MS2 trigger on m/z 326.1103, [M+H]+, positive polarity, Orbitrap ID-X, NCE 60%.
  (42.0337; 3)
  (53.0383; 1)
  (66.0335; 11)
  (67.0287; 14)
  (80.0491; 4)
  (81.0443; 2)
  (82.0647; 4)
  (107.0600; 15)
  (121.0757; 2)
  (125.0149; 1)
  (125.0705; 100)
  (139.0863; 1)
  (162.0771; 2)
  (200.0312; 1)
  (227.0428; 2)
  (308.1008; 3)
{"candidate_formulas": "C9H16FN5O7 (-1.1 ppm), C15H14F3N3O2 (-2.4 ppm), C21H12FN3 (+4.6 ppm); 29 CHNOPSFCl formulas within 5 ppm", "formula": "C15H14F3N3O2", "precursor_ion": "C15H15F3N3O2+", "smiles": "O(C)c1ccc(C(F)(F)F)cc1NC(=O)c1nc(C)cc(C)n1"}
